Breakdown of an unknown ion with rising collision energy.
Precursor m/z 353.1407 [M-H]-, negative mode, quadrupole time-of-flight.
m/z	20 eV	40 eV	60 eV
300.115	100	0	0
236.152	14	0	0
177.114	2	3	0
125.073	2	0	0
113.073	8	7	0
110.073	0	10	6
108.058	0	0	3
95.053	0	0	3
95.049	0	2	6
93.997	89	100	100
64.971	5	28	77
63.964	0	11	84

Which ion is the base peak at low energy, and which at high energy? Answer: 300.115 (C11H18N5O3S-) and 93.997 (CH4NO2S-), respectively.
fragments	300.115 C11H18N5O3S-, 110.073 C5H8N3-, 93.997 CH4NO2S-, 64.971 HO2S-, 63.964 O2S-
formula	C14H22N6O3S
smiles	Cc1cc(N2CCCC(NS(=O)(=O)N(C)CCC#N)C2=O)n(C)n1
